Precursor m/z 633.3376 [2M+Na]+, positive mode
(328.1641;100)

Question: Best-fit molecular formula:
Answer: C16H23N3O3
Question: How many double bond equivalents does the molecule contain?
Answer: 7
Question: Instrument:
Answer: Bruker timsTOF Pro 2
Question: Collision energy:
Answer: 20/40/60 eV combined
Question: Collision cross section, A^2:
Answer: 236.9
